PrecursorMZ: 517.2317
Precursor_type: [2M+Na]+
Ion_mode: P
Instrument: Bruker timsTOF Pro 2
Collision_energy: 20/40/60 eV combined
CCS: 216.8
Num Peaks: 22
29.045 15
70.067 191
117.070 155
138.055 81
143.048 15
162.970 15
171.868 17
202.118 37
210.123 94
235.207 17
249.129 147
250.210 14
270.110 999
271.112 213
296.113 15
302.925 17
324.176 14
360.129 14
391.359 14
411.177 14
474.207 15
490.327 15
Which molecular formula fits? C14H17NO3. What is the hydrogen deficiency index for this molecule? 7. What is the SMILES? Cc1ccc(CC(=O)NC2(C(=O)O)CCC2)cc1.
